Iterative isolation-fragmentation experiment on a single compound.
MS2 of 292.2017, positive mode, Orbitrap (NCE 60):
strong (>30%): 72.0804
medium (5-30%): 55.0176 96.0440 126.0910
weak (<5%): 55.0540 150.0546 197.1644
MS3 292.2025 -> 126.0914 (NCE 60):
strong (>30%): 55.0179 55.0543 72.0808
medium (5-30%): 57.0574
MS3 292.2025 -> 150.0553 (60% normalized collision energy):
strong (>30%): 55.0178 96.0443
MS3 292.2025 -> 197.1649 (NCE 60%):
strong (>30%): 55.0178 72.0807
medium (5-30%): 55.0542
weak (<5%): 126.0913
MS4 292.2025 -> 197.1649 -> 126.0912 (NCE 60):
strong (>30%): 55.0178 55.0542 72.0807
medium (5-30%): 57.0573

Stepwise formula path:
C16H26N3O2+ -(C9H14N2O)-> C7H12NO+
C16H26N3O2+ -(C8H18N2)-> C8H8NO2+
C16H26N3O2+ -(C5H5NO)-> C11H21N2O+ -(C4H9N)-> C7H12NO+
1. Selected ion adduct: [M+H]+
2. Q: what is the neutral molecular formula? C16H25N3O2
3. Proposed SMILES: CC(C)(CNC(=O)CCn1ccccc1=O)N1CCCC1
4. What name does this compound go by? N-[2-methyl-2-(pyrrolidin-1-yl)propyl]-3-(2-oxo-1,2-dihydropyridin-1-yl)propanamide
